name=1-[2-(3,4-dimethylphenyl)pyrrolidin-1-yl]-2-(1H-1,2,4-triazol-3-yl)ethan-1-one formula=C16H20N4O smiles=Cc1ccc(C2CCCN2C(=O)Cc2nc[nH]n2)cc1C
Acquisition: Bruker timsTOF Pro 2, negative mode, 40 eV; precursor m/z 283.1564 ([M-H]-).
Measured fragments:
INTENSE	108.0206 [C4H2N3O-]
MODERATE	80.0257 [C3H2N3-]	82.0413 [C3H4N3-]
CCS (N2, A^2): 173.8
